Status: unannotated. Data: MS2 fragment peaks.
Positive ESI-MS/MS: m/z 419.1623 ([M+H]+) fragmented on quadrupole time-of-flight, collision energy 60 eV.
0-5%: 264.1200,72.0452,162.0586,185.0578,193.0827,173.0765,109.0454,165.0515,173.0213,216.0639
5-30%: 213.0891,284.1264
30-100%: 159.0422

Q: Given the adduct [M+H]+, what is the neutral mass? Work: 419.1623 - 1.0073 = 418.1550 Da.
Of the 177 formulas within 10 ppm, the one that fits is C19H25F3N2O3S (+2.9 ppm, RDBE 7).
Diagnostic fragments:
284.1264 C15H17F3NO+, loss of C4H9NO2S
264.1200 C15H16F2NO+, loss of C4H10FNO2S
213.0891 C12H12F3+, loss of C7H14N2O3S
159.0422 C8H6F3+, loss of C11H20N2O3S
72.0452 C3H6NO+, loss of C16H20F3NO2S
Substructures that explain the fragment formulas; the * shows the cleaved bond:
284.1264 *CCNC(=O)C1(c2cccc(C(F)(F)F)c2)CCCC1
213.0891 *C1(c2cccc(C(F)(F)F)c2)CCCC1
72.0452 *CCNC(*)=O
All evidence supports C19H25F3N2O3S with the connectivity O=C(NCCN1CCS(=O)(=O)CC1)C1(c2cccc(C(F)(F)F)c2)CCCC1.
